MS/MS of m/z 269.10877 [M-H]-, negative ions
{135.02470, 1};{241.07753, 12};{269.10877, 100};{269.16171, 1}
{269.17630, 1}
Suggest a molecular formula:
C16H15FN2O
Label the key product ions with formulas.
241.07753 C14H10FN2O-
Compound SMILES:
O=C(Nc1ccncc1)C1(c2ccc(F)cc2)CCC1
Instrument:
Orbitrap ID-X
Energy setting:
20% (normalized)
